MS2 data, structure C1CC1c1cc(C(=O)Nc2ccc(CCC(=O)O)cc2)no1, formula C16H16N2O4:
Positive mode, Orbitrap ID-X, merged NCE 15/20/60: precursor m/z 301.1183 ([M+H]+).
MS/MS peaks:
- (41.0384, 3%)
- (53.0384, 5%)
- (69.0332, 25%)
- (91.0539, 3%)
- (95.0489, 3%)
- (103.0540, 4%)
- (104.0492, 3%)
- (106.0648, 7%)
- (107.0489, 14%)
- (118.0649, 6%)
- (132.0442, 31%)
- (154.0496, 32%)
- (174.0547, 8%)
- (192.0652, 2%)
- (241.0971, 100%)
- (283.1079, 21%)
- (301.1185, 15%)
